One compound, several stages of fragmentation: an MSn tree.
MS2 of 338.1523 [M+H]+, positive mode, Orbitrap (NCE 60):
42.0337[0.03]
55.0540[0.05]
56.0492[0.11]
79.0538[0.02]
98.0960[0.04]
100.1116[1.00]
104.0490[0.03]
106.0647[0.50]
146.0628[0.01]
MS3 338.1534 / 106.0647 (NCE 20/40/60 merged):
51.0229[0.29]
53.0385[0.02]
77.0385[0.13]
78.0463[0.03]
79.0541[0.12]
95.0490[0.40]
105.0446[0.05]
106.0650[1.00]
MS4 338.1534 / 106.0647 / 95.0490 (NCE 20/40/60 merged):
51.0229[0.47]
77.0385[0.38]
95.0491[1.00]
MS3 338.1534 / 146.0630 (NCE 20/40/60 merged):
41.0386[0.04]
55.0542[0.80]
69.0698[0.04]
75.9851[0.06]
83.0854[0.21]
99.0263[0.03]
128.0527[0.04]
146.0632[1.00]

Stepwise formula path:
C16H24N3O3S+, minus C9H16N2O3S gives C7H8N+
C16H24N3O3S+, minus C10H12N2O2 gives C6H12NOS+
- Neutral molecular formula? C16H23N3O3S
- SMILES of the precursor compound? CC1CCN(S(=O)(=O)NC2CCN(c3ccccc3)C2=O)CC1
